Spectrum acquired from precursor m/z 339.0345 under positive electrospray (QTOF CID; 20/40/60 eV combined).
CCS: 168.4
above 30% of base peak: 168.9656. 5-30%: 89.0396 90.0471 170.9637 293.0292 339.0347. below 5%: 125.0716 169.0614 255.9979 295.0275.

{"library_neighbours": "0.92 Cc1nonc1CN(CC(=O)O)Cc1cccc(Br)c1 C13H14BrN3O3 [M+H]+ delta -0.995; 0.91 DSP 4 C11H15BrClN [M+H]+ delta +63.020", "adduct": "[M+H]+", "neutral_mass": "338.0266", "formula": "C14H15BrN2O3", "fragments": "293.0292 C13H14BrN2O+; 168.9656 C7H6Br+; 90.0471 C7H6+", "neutral_losses": "CH2O2 (formic acid (or H2O + CO)) to 293.0292", "groups": "carboxylic acid, tertiary amine, benzene ring, aryl bromide", "smiles": "C(c1cccc(Br)c1)N(CC(=O)O)Cc1nocc1C"}
